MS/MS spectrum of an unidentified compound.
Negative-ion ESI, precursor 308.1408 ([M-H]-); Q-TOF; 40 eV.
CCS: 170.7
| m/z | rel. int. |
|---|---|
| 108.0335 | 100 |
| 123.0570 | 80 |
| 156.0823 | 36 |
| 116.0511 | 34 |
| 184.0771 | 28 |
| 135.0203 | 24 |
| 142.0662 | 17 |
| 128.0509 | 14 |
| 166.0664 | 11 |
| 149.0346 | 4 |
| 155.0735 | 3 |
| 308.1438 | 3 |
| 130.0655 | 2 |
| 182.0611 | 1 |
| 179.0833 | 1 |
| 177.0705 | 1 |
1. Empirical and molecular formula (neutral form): C18H19N3O2
2. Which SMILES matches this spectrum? c1c(NC(=O)CCCc2c[nH]c3ccccc23)ccc(=O)n1C
